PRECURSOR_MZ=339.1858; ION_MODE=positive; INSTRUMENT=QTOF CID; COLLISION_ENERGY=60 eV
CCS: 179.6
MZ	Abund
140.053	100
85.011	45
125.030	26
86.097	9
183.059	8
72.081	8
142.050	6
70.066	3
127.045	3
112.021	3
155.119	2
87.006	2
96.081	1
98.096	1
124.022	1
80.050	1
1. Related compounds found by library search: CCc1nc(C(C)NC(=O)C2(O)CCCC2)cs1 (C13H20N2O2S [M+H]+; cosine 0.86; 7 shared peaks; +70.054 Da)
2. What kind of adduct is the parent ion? [M+H]+
3. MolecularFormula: C16H26N4O2S
4. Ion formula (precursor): C16H27N4O2S+
5. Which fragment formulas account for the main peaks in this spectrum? 140.053 C7H10NS+, 125.030 C6H7NS+, 86.097 C5H12N+
6. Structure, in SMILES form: CCCN1CCCN(C(=O)NCCc2csc(CC)n2)CC1=O
